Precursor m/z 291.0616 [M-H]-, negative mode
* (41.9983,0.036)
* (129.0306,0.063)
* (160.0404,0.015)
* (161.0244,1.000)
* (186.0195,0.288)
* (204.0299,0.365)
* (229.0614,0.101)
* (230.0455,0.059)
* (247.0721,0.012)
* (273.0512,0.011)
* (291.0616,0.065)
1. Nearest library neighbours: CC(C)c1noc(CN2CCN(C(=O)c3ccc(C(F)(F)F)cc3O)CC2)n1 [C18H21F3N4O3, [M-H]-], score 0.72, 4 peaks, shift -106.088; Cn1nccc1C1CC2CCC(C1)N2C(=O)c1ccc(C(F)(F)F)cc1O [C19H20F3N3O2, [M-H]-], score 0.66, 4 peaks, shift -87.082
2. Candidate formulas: C6H15ClF2N6OS (+1.4 ppm), C13H12N2O6 (-2.3 ppm), C9H9ClN10 (-3.9 ppm); 25 CHNOPSFCl formulas within 5 ppm
3. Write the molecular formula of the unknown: C13H12N2O6
4. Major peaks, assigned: 229.0614 C12H9N2O3-, 204.0299 C10H6NO4-, 186.0195 C10H4NO3-, 161.0244 C9H5O3-, 129.0306 C4H5N2O3-
5. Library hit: HADA
6. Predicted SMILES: O=C(NCC(N)C(=O)O)c1cc2ccc(O)cc2oc1=O
7. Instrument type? Orbitrap ID-X
8. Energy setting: NCE 30
